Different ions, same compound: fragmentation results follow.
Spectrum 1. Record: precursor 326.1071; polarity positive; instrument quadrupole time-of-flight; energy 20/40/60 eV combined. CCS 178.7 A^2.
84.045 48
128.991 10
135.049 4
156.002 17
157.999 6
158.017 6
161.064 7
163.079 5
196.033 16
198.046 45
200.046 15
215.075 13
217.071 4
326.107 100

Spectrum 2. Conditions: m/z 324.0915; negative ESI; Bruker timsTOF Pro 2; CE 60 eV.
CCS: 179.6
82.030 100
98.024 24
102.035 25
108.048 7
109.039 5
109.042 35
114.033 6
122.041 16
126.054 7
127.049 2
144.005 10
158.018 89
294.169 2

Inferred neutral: 325.0998 from 326.1071 as [M+H]+; 325.0988 from 324.0915 as [M-H]-
1. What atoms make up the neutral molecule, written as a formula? C15H17ClFN3O2
2. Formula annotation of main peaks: from the [M-H]- precursor, 158.018 C7H6ClFN-, 122.041 C7H5FN-, 102.035 C7H4N-, 98.024 C4H4NO2-, 82.030 C4H4NO-
3. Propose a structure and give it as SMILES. O=C1CCC(C(=O)NC2CCN(c3ccc(Cl)c(F)c3)C2)N1
4. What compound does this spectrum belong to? (2R)-N-[1-(4-chloro-3-fluorophenyl)pyrrolidin-3-yl]-5-oxopyrrolidine-2-carboxamide
